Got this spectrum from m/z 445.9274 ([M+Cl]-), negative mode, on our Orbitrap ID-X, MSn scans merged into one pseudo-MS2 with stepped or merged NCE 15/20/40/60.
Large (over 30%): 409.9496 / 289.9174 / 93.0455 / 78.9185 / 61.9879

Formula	C15H15Br2N3O
Fragments	409.9496 C15H14Br2N3O-, 289.9174 C9H10Br2N-, 93.0455 C5H5N2-, 78.9185 Br-
Smiles	CC(C)c1cc(Br)c(NC(=O)Nc2cccnc2)c(Br)c1
